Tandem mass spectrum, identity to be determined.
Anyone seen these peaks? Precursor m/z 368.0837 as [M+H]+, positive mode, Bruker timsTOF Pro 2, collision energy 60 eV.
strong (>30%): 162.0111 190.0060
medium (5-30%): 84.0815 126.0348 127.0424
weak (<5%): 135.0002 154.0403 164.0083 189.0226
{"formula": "C16H18ClN3O3S", "smiles": "CS(=O)(=O)N1CCCC1CNC(=O)c1cc(Cl)cc2cccnc12", "name": "6-chloro-N-{[(2R)-1-methanesulfonylpyrrolidin-2-yl]methyl}quinoline-8-carboxamide"}
